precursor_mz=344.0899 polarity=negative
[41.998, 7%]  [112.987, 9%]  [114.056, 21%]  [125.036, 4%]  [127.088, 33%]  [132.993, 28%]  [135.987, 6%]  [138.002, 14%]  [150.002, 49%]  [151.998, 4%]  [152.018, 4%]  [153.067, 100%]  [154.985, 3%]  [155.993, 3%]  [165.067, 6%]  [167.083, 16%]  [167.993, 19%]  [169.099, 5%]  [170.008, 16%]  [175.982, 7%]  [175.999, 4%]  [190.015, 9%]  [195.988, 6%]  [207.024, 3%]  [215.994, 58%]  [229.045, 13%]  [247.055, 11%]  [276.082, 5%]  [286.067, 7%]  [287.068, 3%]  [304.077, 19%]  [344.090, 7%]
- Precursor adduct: [M-H]-
- Formula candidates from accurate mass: C12H22F2NO4PS (-1.0 ppm), C14H17F2N3O3S (+3.8 ppm), C22H16FNS (-4.6 ppm); 38 CHNOPSFCl formulas within 5 ppm
- Empirical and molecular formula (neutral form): C14H17F2N3O3S
- Which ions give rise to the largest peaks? 304.077 C14H14N3O3S-, 215.994 C8H4F2NO2S-, 170.008 C7H5FNOS-, 167.993 C7H3FNOS-, 167.083 C8H11N2O2-, 153.067 C7H9N2O2-, 150.002 C7H4NOS-, 127.088 C6H11N2O-
- Report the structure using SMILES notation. CNC(=O)C1CCCN1C(=O)CNC(=O)c1ccsc1C(F)F
- Which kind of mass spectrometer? Orbitrap ID-X
- Collision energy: NCE 30%
